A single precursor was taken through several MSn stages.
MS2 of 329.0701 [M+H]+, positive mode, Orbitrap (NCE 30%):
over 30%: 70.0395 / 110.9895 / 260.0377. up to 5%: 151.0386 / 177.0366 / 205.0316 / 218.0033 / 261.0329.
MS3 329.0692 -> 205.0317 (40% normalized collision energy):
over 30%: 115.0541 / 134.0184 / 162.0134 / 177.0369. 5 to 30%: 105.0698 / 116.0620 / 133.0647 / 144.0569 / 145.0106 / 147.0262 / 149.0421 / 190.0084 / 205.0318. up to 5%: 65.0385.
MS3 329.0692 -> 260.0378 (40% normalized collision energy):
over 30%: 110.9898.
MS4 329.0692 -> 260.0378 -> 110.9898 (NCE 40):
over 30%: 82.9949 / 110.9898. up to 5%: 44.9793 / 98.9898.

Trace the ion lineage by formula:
C15H13N4O3S+ -(C4H4N4O)-> C11H9O2S+
C15H13N4O3S+ -(C2H3N3)-> C13H10NO3S+ -(C8H7NO2)-> C5H3OS+
FORMULA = C15H12N4O3S
SMILES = COc1cc(C=Nn2cnnc2)ccc1OC(=O)c1cccs1
